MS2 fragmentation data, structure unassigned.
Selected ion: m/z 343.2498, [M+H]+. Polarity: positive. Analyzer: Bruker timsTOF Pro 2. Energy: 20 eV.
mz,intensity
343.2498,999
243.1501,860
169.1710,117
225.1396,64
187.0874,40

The [M+H]+ assignment implies a neutral mass of 343.2498 - 1.0073 = 342.2425 Da.
14 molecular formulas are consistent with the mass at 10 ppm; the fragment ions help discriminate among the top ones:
C12H32ClFN8 +0.8 ppm, 83%
C20H30N4O +1.6 ppm, 100%
C10H28F2N10O +2.8 ppm, 100%
C13H27FN10 +6.1 ppm, 17%
Candidate C20H30N4O preferred (+1.6 ppm, RDBE 8); candidates such as C10H28F2N10O achieve the same coverage only with more heteroatom kinds.
Fragment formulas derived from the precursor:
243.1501 C15H19N2O+, loss of C5H12N2
225.1396 C15H17N2+, loss of C5H14N2O
187.0874 C11H11N2O+, loss of C9H20N2
169.1710 C10H21N2+, loss of C10H10N2O
Which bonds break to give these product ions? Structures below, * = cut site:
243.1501 *C(CNc1nc2ccccc2cc1CO)C(C)C
225.1396 *Cc1cc2ccccc2nc1NCC(*)C(C)C
187.0874 *CNc1nc2ccccc2cc1CO
169.1710 *CC(C(C)C)N1CCN(C)CC1
Taken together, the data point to c1(CO)cc2ccccc2nc1NCC(C(C)C)N1CCN(C)CC1 (C20H30N4O).
